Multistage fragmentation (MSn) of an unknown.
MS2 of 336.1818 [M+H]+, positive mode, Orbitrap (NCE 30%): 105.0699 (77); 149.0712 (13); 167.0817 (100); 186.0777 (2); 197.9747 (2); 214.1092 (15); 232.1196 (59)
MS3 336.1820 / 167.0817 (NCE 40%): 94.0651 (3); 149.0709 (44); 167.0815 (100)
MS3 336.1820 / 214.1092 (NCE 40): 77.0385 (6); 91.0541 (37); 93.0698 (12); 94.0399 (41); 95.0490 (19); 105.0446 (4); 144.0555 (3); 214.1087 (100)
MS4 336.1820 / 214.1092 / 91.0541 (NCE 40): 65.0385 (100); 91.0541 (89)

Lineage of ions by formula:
C19H22N5O+, minus C8H10O gives C11H12N5+, minus C4H5N5 gives C7H7+
What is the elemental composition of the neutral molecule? C19H21N5O. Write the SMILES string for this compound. CC(c1ccccc1)n1ccc(NC(=O)c2n[nH]c3c2CCCC3)n1.
